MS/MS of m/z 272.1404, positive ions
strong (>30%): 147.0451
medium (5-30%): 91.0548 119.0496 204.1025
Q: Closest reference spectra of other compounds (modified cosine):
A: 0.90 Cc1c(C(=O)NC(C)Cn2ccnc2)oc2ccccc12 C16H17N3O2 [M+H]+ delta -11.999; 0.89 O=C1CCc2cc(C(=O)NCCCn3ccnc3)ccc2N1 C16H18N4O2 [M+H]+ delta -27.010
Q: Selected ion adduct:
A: [M+H]+
Q: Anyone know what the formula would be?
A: C15H17N3O2
Q: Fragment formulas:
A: 204.1025 C12H14NO2+, 147.0451 C9H7O2+, 119.0496 C8H7O+, 91.0548 C7H7+
Q: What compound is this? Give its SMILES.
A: CC(Cn1cccn1)NC(=O)c1ccc2c(c1)CCO2
Q: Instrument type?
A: Bruker timsTOF Pro 2
Q: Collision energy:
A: stepped 20/40/60 eV
